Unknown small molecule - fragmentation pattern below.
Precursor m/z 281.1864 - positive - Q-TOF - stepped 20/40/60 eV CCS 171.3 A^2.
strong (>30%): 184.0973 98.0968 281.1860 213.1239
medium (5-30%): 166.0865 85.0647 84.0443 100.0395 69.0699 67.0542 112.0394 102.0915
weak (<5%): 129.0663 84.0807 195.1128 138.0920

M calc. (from [M+H]+): 281.1864 - 1.0073 = 280.1791 Da
Mass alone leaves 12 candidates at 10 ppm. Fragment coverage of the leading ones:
C8H24N8OS -0.9 ppm, 92%
C15H24N2O3 +1.5 ppm, 100%
C13H26F2N2S +2.3 ppm, 77%
Of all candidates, C15H24N2O3 explains the product ions best (+1.5 ppm, RDBE 5).
Fragments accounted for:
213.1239 C10H17N2O3+, loss of C5H8
184.0973 C9H14NO3+, loss of C6H11N
166.0865 C9H12NO2+, loss of C6H13NO
100.0395 C4H6NO2+, loss of C11H19NO
98.0968 C6H12N+, loss of C9H13NO3
85.0647 C5H9O+, loss of C10H16N2O2
84.0443 C4H6NO+, loss of C11H19NO2
69.0699 C5H9+, loss of C10H16N2O3
67.0542 C5H7+, loss of C10H18N2O3
Annotation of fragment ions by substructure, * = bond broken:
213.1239 *N1CC(C(=O)NCC2CCCO2)CC1=O
184.0973 *C(=O)CC(*)C(=O)NCC1CCCO1
98.0968 *CN(*)C1CCCC1
85.0647 *CC1CCCO1
Name: 1-cyclopentyl-5-oxo-N-[(oxolan-2-yl)methyl]pyrrolidine-3-carboxamide; Formula: C15H24N2O3; SMILES: O=C(NCC1CCCO1)C1CC(=O)N(C2CCCC2)C1
